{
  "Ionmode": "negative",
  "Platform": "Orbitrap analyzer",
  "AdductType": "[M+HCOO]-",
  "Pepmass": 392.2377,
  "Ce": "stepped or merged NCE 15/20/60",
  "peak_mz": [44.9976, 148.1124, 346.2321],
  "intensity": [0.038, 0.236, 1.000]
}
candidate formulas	C20H33N3S (-0.1 ppm), C19H35ClFNO (+1.1 ppm), C18H35FNO2P (+1.6 ppm); 7 CHNOPSFCl formulas within 5 ppm
formula	C20H33N3S
fragments	346.2321 C20H32N3S-
groups	secondary amine, aniline nitrogen, benzene ring, piperidine
smiles	CCCCc1ccc(NC(=S)NC2CC(C)(C)NC(C)(C)C2)cc1
name	N-(4-butylphenyl)-N'-(2,2,6,6-tetramethyl-4-piperidinyl)thiourea
